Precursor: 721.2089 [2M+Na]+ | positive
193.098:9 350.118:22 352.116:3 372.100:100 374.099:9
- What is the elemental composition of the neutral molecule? C16H19N3O4S
- What's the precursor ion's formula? C32H38N6NaO8S2+
- Annotate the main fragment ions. 193.098 C10H13N2O2+
- Structure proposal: Cc1cc(C(=O)N2CCCC(NS(=O)(=O)c3ccccc3)C2)on1
- Structure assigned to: N-[1-(3-methyl-1,2-oxazole-5-carbonyl)piperidin-3-yl]benzenesulfonamide
- Instrument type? Bruker timsTOF Pro 2
- Which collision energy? 20/40/60 eV combined
- CCS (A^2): 249.1
